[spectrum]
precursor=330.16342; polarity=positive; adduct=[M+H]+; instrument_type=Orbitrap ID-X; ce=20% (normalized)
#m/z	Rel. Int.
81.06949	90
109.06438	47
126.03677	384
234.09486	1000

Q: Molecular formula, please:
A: C18H23N3OS
Q: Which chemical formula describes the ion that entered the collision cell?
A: C18H24N3OS+
Q: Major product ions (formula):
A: 234.09486 C13H16NOS+; 126.03677 C6H8NS+; 109.06438 C7H9O+; 81.06949 C6H9+
Q: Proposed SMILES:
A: N(CC(c1cccs1)n1nc(C)cc1C)C(=O)C1CC=CCC1
